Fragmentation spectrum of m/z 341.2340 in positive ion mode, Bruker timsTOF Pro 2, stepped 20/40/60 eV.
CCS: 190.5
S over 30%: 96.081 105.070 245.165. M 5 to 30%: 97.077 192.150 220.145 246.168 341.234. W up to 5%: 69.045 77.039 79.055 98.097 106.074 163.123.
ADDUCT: [M+H]+
FORMULA: C20H28N4O
SMILES: O=C(CN1CCCCC1c1nccn1CC)NCc1ccc(C)cc1
